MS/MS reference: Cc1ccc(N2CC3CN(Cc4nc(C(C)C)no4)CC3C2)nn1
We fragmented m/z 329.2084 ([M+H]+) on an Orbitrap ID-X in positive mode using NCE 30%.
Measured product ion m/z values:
mz,intensity
58.0649,999
108.0805,210
122.0710,74
217.1448,278
329.2082,497
